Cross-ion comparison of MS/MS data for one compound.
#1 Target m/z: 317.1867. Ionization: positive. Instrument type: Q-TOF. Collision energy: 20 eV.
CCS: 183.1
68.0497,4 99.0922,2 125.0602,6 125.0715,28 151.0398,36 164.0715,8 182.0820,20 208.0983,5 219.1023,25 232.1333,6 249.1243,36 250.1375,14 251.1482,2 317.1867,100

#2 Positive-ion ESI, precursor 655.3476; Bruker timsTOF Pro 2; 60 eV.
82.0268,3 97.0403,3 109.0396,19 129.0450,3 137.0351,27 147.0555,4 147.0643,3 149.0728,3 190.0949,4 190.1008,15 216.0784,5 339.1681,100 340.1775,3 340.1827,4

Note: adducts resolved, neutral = 316.1794 from 317.1867 as [M+H]+; 316.1792 from 655.3476 as [2M+Na]+.
{"formula": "C18H24N2O3", "fragments": "from the [M+H]+ precursor, 249.1243 C13H17N2O3+; 219.1023 C13H15O3+; 182.0820 C9H12NO3+; 151.0398 C8H7O3+; 125.0715 C6H9N2O+", "smiles": "COc1cc(C(=O)N(C)C(C)CC#N)ccc1OC1CCCC1", "name": "N-(1-cyanopropan-2-yl)-4-(cyclopentyloxy)-3-methoxy-N-methylbenzamide"}
